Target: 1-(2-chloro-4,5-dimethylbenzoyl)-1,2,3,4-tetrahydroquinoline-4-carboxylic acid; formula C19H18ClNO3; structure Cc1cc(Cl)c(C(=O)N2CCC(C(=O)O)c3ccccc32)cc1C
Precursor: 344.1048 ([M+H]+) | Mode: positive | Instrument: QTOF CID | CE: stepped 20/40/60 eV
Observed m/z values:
77.0392=5 C6H5+,103.0547=12 C8H7+,132.0815=3 C9H10N+,139.0313=15 C8H8Cl+,167.0263=100 C9H8ClO+
CCS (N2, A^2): 253.8
